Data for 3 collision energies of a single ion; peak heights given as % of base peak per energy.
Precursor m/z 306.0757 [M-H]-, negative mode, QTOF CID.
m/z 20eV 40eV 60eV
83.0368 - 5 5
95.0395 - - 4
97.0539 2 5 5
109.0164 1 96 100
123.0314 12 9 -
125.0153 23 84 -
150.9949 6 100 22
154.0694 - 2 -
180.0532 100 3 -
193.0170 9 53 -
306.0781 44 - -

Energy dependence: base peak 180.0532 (C6H6N5O2-) at low CE -> 109.0164 (C3HN4O-) at high CE.
FRAGMENTS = 180.0532 C6H6N5O2-, 150.9949 C8H4ClO-, 123.0314 C4H3N4O-, 109.0164 C3HN4O-
FORMULA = C13H14ClN5O2
SMILES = CNC(=O)Cn1cnc(NC(=O)Cc2ccc(Cl)cc2)n1
